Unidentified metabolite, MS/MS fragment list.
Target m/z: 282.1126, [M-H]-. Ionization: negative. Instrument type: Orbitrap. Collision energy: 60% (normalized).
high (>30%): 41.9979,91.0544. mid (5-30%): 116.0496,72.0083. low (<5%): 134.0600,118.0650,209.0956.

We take [M-H]-, so the intact neutral weighs 282.1126 + 1.0073 = 283.1199 Da.
Only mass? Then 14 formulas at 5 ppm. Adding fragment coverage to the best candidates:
C11H18N5O2P +0.2 ppm, 100%
C12H18ClN5O -0.4 ppm, 96%
C7H15F2N7O3 -2.0 ppm, 100%
C10H14FN7O2 +2.0 ppm, 100%
C17H17NO3 -3.4 ppm, 100%
Rather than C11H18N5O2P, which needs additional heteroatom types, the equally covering C17H17NO3 is selected (-3.4 ppm, RDBE 10).
Top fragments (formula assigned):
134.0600 C8H8NO-, loss of C9H8O2
116.0496 C8H6N-, loss of C9H10O3
91.0544 C7H7-, loss of C10H9NO3
72.0083 C2H2NO2-, loss of C15H14O
41.9979 CNO-, loss of C16H16O2; cyanate
Substructure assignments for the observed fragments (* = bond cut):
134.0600 *NC(=O)c1ccc(C)cc1
116.0496 *NC(*)Cc1ccccc1
72.0083 *NC(*)C(=O)O
Pretty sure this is Cc1ccc(C(=O)NC(Cc2ccccc2)C(=O)O)cc1 - formula checks out as C17H17NO3.
